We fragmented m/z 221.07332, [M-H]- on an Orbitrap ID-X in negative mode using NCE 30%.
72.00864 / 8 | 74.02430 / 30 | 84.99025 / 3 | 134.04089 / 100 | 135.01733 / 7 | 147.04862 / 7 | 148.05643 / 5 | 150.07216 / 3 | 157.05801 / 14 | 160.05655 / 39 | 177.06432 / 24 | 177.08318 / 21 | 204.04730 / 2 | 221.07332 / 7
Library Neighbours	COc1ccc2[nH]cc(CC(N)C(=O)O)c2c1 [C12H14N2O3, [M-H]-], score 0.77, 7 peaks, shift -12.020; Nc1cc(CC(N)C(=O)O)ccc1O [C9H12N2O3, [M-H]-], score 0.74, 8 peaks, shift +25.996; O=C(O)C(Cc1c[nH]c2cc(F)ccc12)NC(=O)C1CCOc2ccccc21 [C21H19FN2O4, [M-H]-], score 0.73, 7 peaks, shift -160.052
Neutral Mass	222.0805
Candidate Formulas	C11H11FN2O2 (+0.6 ppm), C12H15O2P (-1.7 ppm), C13H15ClO (-2.5 ppm), C6H12ClFN6 (+4.5 ppm), C8H12F2N2O3 (-4.5 ppm)
Formula	C11H11FN2O2
Fragments	177.08318 C10H10FN2-; 160.05655 C10H7FN-; 134.04089 C8H5FN-; 74.02430 C2H4NO2-; 72.00864 C2H2NO2-
Neutral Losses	CO2 (carbon dioxide) to 177.08318
Class	Indoles and derivatives
Name	6-Fluoro-DL-tryptophan
Smiles	c12ccc(F)cc1[nH]cc2CC(N)C(=O)O
